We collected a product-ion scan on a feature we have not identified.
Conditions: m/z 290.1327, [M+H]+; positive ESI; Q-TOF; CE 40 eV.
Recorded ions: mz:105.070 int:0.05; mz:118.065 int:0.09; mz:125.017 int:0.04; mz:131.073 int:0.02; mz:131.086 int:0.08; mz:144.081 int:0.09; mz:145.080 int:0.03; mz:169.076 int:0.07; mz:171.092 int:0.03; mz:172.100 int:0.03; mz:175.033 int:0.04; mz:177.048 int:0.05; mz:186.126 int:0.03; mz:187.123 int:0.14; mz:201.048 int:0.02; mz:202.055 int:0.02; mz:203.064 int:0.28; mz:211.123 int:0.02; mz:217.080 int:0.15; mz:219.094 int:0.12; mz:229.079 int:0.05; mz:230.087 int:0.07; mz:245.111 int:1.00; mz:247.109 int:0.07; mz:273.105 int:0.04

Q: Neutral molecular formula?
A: C15H19N3OS
Q: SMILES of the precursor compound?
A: CC(Sc1nccn1-c1ccc(C(C)C)cc1)C(N)=O
